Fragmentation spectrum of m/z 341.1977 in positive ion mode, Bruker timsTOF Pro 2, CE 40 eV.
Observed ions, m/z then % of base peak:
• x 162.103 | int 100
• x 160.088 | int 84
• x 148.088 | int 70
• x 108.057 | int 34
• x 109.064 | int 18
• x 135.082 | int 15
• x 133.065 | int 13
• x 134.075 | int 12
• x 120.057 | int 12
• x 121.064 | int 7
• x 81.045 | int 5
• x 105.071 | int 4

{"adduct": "[M+H]+", "formula": "C19H24N4O2", "smiles": "Cc1cccc(C)c1OCC(=O)NCC1CCCN1c1cccnn1"}
